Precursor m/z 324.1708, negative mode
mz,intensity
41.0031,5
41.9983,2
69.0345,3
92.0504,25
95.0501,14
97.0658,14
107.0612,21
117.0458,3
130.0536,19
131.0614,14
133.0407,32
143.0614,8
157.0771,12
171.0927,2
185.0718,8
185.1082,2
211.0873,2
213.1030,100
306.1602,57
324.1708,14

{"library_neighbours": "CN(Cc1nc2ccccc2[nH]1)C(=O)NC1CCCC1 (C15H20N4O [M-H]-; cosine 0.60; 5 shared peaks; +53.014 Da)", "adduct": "[M-H]-", "neutral_mass": "325.1790", "formula": "C19H23N3O2", "fragments": "306.1602 C19H20N3O-, 213.1030 C13H13N2O-, 133.0407 C7H5N2O-", "neutral_losses": "H2O (water) to 306.1602", "rdbe": "10", "groups": "amide; aniline nitrogen; benzene ring", "smiles": "Nc1ccccc1NC(=O)CCCCCC(=O)Nc1ccccc1", "instrument": "Orbitrap ID-X, MSn scans merged into one pseudo-MS2", "collision_energy": "NCE 20/30/40/60 merged"}
